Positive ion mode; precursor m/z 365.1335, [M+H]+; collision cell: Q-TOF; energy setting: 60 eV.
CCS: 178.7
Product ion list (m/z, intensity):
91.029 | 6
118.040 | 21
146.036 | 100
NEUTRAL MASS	364.1259
PRECURSOR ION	C16H16F3N6O+
FRAGMENTS	146.036 C7H4N3O+, 118.040 C6H4N3+, 91.029 C5H3N2+
FORMULA	C16H15F3N6O
RDBE	11
GROUPS	amide, piperidine, pyrazole, pyrimidine, trifluoromethyl
SMILES	O=C(c1cnn2cccnc12)N1CCCC(c2cc(C(F)(F)F)[nH]n2)C1
